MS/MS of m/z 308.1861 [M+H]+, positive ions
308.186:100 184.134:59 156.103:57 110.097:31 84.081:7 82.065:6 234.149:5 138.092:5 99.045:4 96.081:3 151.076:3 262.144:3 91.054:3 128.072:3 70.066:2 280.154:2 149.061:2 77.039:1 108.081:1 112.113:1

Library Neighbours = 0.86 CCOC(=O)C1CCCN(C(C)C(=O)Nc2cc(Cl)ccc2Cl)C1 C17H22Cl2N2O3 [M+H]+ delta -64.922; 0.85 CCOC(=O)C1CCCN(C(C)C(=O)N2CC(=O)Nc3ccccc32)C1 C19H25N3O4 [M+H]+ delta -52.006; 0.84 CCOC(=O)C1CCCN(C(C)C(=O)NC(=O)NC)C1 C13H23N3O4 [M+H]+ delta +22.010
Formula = C17H25NO4
Diagnostic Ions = 84.081 = tetrahydropyridinium (piperidine type)
Smiles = CCOC(=O)C1CCCN(CCOc2cccc(OC)c2)C1
Instrument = Bruker timsTOF Pro 2
Collision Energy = stepped 20/40/60 eV
Ccs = 176.2
